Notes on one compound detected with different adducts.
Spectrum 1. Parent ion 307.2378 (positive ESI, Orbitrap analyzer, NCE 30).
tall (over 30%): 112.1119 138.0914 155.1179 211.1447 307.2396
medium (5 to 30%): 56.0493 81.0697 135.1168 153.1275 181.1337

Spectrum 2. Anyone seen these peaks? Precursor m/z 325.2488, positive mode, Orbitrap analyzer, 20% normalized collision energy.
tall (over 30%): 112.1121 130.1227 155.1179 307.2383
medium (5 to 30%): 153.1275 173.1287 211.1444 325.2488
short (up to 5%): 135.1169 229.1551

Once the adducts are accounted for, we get 324.2411 from 307.2378 as [M+H-H2O]+; 324.2415 from 325.2488 as [M+H]+.
Formula	C18H32N2O3
Fragments	from the [M+H]+ precursor, 307.2383 C18H31N2O2+, 173.1287 C8H17N2O2+, 155.1179 C8H15N2O+, 130.1227 C7H16NO+, 112.1121 C7H14N+
Smiles	CN(CC1(O)CCCC1)C(=O)NC1CCOC2(CCCCC2)C1
